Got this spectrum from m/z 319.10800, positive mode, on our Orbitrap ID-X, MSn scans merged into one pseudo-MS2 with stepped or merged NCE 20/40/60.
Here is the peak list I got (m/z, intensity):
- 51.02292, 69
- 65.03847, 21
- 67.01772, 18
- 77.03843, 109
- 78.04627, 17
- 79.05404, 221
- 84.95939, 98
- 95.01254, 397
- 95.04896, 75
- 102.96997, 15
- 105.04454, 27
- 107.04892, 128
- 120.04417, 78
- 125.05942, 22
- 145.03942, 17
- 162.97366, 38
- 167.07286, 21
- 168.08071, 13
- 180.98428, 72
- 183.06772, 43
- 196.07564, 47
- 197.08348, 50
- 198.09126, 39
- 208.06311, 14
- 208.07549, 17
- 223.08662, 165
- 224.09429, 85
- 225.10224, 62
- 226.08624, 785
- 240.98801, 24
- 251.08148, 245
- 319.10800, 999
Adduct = [M+H]+
Neutral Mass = 318.1004
Formula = C19H14N2O3
Rdbe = 14
Smiles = c1cc(NC(=O)c2ccco2)ccc1-c1nc2ccc(C)cc2o1
